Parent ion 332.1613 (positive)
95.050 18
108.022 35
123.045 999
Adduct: [M+H]+
Candidate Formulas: C17H21N3O4 (+2.5 ppm), C12H22ClN7O2 (+5.1 ppm), C22H21NO2 (-9.7 ppm); 44 CHNOPSFCl formulas within 10 ppm
Formula: C17H21N3O4
Fragments: 123.045 C7H7O2+
Smiles: CCc1occc1C(=O)N1CCOC(C)C1c1nc(C2CC2)no1
Instrument: Bruker timsTOF Pro 2
Collision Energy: 40 eV
Ccs: 176.3
